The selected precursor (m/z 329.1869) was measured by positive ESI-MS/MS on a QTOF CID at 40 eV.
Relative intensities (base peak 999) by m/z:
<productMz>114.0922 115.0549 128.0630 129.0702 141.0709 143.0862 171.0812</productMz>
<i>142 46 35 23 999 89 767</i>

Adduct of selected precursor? [M+H]+. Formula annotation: C19H24N2O3. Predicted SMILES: c1ccc2ccc(OC)c(CNC(=O)C3CN(CC)CCO3)c2c1.
